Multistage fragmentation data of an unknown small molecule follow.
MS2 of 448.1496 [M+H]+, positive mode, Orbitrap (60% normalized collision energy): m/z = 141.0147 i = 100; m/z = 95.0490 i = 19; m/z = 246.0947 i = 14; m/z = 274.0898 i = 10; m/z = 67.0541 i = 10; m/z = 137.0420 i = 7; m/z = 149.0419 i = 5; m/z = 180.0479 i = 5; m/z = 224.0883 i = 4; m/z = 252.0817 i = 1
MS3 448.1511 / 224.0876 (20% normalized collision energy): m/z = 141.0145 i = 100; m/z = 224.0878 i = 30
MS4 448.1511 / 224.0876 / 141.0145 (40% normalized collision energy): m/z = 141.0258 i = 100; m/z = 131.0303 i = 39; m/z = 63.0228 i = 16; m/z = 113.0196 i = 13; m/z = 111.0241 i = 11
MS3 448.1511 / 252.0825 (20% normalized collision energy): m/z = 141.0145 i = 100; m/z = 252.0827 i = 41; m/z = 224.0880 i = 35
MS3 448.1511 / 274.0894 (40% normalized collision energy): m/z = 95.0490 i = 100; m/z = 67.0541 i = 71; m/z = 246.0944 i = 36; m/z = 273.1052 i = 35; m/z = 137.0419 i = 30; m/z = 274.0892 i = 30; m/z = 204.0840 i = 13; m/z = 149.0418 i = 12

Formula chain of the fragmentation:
C22H24F2N3O3S+, minus C10H12N2O2S gives C12H12F2NO+, minus C5H9N gives C7H3F2O+
C22H24F2N3O3S+, minus C7H8F2N2O gives C15H16NO2S+
1. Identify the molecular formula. C22H23F2N3O3S
2. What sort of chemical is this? Benzoyl derivatives
3. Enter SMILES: NC(=O)c1c(NC(=O)C2CCCN(C(=O)c3cc(F)cc(F)c3)C2)sc2c1CCCC2
